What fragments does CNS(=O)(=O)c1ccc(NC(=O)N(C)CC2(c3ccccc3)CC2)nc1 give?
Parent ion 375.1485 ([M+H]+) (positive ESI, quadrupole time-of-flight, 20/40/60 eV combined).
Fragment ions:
strong (>30%): 91.055 [C7H7+] 103.055 [C8H7+] 131.086 [C10H11+] 375.150 [C18H23N4O3S+]
medium (5-30%): 77.039 [C6H5+] 115.055 [C9H7+] 116.062 [C9H8+] 129.070 [C10H9+] 162.128 [C11H16N+] 188.049 214.029 245.071 [C16H9N2O+]
weak (<5%): 94.053 [C5H6N2+] 128.063 [C10H8+] 188.108 [C12H14NO+]
Collision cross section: 188.1
